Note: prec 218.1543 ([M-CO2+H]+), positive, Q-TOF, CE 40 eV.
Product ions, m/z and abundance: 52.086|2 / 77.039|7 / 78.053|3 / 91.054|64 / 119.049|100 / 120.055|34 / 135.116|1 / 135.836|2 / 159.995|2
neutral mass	261.1365
formula	C15H19NO3
fragments	119.049 C8H7O+; 91.054 C7H7+; 77.039 C6H5+
rdbe	7
smiles	CCC1(CNC(=O)c2cccc3c2OCCO3)CC1
